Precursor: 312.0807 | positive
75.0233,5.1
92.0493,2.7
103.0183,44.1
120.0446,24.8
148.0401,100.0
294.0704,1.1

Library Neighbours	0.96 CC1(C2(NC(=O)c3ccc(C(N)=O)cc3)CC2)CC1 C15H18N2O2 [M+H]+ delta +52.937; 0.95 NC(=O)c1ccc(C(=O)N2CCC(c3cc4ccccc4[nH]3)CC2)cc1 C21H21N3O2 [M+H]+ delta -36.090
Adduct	[M+H]+
Candidate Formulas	C16H13N3O2S (+1.9 ppm), C9H17ClF3NO5 (-4.2 ppm), C10H18ClN3O4S (+8.9 ppm), C13H15Cl2N5 (+9.6 ppm); 60 CHNOPSFCl formulas within 10 ppm
Formula	C16H13N3O2S
Smiles	c1(NC(=O)c2ccc(C(N)=O)cc2)nc2ccc(C)cc2s1
Instrument	Bruker timsTOF Pro 2
Collision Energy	40 eV
Ccs	177.0
